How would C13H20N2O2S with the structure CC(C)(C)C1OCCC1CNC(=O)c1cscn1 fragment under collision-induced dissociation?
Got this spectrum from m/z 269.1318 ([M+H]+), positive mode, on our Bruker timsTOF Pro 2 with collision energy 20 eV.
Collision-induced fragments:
81.0701	21	C6H9+
97.1014	25	C7H13+
111.9854	299	C4H2NOS+
123.1173	69	C9H15+
129.0122	219	C4H5N2OS+
141.0121	999	C5H5N2OS+
141.1278	25	C9H17O+
251.1220	66	C13H19N2OS+
269.1329	119	C13H21N2O2S+
CCS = 159.7
